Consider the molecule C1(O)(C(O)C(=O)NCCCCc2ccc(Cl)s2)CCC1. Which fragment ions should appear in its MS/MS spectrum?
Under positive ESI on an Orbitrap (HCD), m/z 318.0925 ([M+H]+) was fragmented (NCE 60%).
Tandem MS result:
ions = [(130.972,100,"C5H4ClS+"),(55.054,33,"C4H7+"),(137.042,22,"C8H9S+"),(136.076,21,"C8H10NO+"),(67.054,18,"C5H7+"),(97.011,16,"C5H5S+"),(83.049,15,"C5H7O+"),(103.054,10)]
